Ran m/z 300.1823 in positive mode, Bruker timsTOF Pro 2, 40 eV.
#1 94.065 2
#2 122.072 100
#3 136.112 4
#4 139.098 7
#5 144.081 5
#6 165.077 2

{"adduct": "[M+H]+", "formula": "C16H21N5O", "fragments": "144.081 C10H10N+, 139.098 C6H11N4+, 122.072 C6H8N3+", "groups": "urea, benzene ring", "smiles": "N(C(=O)NC1CCCn2ncnc21)c1ccccc1C(C)C"}
